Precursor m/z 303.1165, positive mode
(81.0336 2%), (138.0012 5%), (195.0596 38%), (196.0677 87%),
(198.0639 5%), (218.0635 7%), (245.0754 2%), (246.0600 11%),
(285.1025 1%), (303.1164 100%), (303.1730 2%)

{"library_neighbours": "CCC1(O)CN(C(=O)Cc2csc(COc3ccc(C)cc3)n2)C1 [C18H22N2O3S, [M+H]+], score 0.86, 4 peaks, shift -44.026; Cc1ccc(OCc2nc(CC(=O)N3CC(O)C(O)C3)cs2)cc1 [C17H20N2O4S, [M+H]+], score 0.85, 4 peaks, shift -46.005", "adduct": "[M+H-H2O]+", "neutral_mass": "320.1195", "candidate_formulas": "C8H22ClFN6O2S (+0.1 ppm), C16H20N2O3S (+1.0 ppm), C15H25ClO3S (-4.7 ppm), C16H17FN2O4 (+8.0 ppm), C14H19F3N2OS (+8.7 ppm); 54 CHNOPSFCl formulas within 10 ppm", "formula": "C16H20N2O3S", "fragments": "246.0600 C13H12NO2S+; 218.0635 C12H12NOS+; 196.0677 C9H12N2OS+; 195.0596 C9H11N2OS+; 138.0012 C6H4NOS+", "smiles": "Cc1ccc(OCc2nc(CC(=O)NCC(C)O)cs2)cc1", "instrument": "Bruker timsTOF Pro 2", "collision_energy": "20 eV", "ccs": "165.4"}
